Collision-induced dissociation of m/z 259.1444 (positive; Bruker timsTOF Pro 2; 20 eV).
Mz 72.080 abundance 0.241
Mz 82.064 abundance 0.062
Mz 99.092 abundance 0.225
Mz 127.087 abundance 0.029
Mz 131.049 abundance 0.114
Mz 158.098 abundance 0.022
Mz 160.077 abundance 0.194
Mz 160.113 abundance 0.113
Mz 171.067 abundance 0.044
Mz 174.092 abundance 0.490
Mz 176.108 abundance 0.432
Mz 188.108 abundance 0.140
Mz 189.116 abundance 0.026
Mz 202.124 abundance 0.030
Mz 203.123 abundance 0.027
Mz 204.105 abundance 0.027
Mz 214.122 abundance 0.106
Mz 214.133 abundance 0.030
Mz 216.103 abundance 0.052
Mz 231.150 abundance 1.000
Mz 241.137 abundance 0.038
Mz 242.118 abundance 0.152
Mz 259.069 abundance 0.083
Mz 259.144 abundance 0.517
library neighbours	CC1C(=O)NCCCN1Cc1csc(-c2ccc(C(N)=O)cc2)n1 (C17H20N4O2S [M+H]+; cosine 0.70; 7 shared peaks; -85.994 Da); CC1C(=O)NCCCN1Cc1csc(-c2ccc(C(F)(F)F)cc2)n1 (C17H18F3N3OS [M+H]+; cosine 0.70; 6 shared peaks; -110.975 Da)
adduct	[M+H-CH3OH]+
neutral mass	290.1630
formula	C16H22N2O3
precursor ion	C15H19N2O2+
fragments	231.150 C14H19N2O+; 176.108 C11H14NO+; 174.092 C11H12NO+
smiles	COCc1cccc(CC(=O)N2CCCNC(=O)C2C)c1
